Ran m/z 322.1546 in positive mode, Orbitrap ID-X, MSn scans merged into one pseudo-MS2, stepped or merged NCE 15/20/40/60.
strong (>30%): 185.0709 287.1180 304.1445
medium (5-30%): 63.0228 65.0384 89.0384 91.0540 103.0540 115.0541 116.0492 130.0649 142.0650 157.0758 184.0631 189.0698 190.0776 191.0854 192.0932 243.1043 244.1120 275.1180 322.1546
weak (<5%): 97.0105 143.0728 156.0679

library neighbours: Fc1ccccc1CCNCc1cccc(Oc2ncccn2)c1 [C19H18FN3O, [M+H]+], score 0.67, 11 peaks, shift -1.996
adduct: [M+H]+
neutral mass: 321.1477
candidate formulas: C19H19N3O2 (-1.3 ppm), C14H20ClN7 (+1.4 ppm), C14H22F3N3S (-4.1 ppm), C8H21F2N5O6 (+4.2 ppm), C16H20FN3O3 (-4.8 ppm); 17 CHNOPSFCl formulas within 5 ppm
formula: C19H19N3O2
fragments: 304.1445 C19H18N3O+; 287.1180 C19H15N2O+; 185.0709 C11H9N2O+; 91.0540 C7H7+; 89.0384 C7H5+
smiles: OC(CNCc1cccc(Oc2ncccn2)c1)c1ccccc1
